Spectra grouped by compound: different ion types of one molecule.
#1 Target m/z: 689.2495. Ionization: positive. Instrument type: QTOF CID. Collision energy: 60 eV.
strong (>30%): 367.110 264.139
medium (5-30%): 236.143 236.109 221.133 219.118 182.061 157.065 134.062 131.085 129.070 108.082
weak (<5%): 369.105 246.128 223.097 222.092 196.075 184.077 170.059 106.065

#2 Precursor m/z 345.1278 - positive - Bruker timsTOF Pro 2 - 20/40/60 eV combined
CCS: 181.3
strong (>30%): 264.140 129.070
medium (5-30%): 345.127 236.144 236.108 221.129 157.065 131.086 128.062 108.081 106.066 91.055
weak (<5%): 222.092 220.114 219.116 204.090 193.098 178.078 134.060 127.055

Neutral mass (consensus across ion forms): 344.1211 from 689.2495 as [2M+H]+, 344.1205 from 345.1278 as [M+H]+
1. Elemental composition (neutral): C18H20N2O3S
2. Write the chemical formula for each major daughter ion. from the [M+H]+ precursor, 264.140 C18H18NO+; 131.086 C10H11+; 129.070 C10H9+; 128.062 C10H8+; 91.055 C7H7+
3. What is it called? N-[3-(sulfamoylmethyl)phenyl]-1,2,3,4-tetrahydronaphthalene-1-carboxamide
4. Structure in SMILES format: NS(=O)(=O)Cc1cccc(NC(=O)C2CCCc3ccccc32)c1
